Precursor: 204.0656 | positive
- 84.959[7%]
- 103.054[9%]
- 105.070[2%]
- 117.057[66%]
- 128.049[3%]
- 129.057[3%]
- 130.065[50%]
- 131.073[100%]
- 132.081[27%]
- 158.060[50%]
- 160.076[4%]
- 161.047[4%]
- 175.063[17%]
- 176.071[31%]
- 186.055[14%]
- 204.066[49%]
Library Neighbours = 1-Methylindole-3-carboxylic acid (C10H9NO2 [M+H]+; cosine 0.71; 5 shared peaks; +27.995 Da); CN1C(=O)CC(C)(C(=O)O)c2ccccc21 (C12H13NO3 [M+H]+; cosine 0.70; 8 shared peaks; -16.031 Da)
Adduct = [M+H]+
Candidate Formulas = C11H9NO3 (+0.4 ppm), C9H11F2NS (+1.5 ppm), C6H12F3NOS (-4.2 ppm), C6H10ClN5O (+4.6 ppm)
Formula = C11H9NO3
Fragments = 186.055 C11H8NO2+; 176.071 C10H10NO2+; 175.063 C10H9NO2+; 158.060 C10H8NO+; 132.081 C9H10N+; 131.073 C9H9N+; 130.065 C9H8N+; 117.057 C8H7N+
Groups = carboxylic acid; pyridine; furan
Smiles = c1coc(-c2ccc(C(=O)O)c(C)n2)c1
Instrument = Orbitrap ID-X
Collision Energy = 45% (normalized)
